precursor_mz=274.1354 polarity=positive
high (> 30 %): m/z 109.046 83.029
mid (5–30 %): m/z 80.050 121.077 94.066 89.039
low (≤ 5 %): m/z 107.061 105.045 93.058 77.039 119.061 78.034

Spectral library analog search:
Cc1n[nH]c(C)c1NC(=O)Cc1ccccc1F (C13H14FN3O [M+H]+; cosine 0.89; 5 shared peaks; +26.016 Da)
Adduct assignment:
[M+H]+
Determine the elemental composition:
C15H16FN3O
Write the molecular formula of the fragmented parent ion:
C15H17FN3O+
Key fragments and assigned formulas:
109.046 C7H6F+; 94.066 C6H8N+; 80.050 C5H6N+
Enter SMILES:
Cn1cc(C2CC2C(=O)NCc2ccccc2F)cn1
MS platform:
Bruker timsTOF Pro 2
Which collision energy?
60 eV
Collision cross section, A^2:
175.8
